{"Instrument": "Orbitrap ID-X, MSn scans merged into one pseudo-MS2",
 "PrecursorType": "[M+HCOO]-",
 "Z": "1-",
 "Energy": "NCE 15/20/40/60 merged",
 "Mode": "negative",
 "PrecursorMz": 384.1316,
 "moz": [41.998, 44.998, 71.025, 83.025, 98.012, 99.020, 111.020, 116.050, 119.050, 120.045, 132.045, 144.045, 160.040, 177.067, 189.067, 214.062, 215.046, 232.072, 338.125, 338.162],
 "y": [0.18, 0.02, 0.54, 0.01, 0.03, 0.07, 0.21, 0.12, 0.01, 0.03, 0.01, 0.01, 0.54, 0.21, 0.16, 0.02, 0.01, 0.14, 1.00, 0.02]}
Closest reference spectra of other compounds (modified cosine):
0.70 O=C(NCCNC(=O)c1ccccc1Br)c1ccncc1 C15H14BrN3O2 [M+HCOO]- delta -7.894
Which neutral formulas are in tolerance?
C17H17N5O3 (+0.8 ppm), C13H22FNO8 (+1.3 ppm), C15H19F2N5S (+1.4 ppm), C14H18FN5O4 (-2.6 ppm); 24 CHNOPSFCl formulas within 5 ppm
Neutral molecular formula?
C17H17N5O3
IHD?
12
SMILES:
Cn1cccc1-c1noc(CNC(=O)CNC(=O)c2ccccc2)n1
